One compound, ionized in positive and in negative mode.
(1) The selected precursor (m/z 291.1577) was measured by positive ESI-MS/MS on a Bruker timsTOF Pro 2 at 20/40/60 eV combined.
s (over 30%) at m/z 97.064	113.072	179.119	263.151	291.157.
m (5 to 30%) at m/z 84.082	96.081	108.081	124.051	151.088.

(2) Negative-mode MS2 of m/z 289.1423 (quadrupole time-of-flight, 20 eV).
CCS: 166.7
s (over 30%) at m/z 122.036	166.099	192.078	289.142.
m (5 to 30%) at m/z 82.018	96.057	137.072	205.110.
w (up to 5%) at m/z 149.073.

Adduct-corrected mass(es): 290.1504 from 291.1577 as [M+H]+; 290.1496 from 289.1423 as [M-H]-.
Proposed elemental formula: C13H18N6O2. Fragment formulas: from the [M+H]+ precursor, 151.088 C8H11N2O+, 124.051 C5H6N3O+, 113.072 C5H9N2O+, 97.064 C6H9O+, 84.082 C5H10N+. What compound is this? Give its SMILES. c1[nH]ncc1OC1CCCC1NC(=O)Cc1cnnn1C.
